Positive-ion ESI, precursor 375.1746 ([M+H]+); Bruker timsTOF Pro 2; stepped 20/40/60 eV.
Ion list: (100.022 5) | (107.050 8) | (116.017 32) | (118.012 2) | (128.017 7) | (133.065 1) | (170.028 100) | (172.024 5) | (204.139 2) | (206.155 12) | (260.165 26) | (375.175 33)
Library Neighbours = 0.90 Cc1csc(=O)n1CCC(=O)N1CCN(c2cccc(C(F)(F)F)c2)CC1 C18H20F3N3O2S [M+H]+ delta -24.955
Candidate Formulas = C14H25F3N2O6 (+2.3 ppm), C20H26N2O3S (+2.4 ppm), C15H33Cl2N2O2P (+4.4 ppm); 89 CHNOPSFCl formulas within 10 ppm
Formula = C20H26N2O3S
Fragments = 260.165 C16H22NO2+, 206.155 C13H20NO+, 170.028 C7H8NO2S+, 116.017 C4H6NOS+, 107.050 C7H7O+
Diagnostic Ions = 107.050 = hydroxybenzyl
Smiles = Cc1csc(=O)n1CCC(=O)N1CCC(CCc2ccc(O)cc2)CC1
Name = 3-(3-{4-[2-(4-hydroxyphenyl)ethyl]piperidin-1-yl}-3-oxopropyl)-4-methyl-2,3-dihydro-1,3-thiazol-2-one
